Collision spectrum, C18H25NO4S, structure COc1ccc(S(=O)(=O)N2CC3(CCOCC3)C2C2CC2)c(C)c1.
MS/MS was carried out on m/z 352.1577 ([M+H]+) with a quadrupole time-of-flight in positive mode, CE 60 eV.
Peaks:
No.	m/z	Abund %	ion
1	77.039	50.8	C6H5+
2	78.046	27.6	C6H6+
3	79.054	11.5	C6H7+
4	91.055	100.0	C7H7+
5	93.071	5.7	C7H9+
6	106.042	13.7	C7H6O+
7	121.065	96.9	C8H9O+
8	137.060	15.5
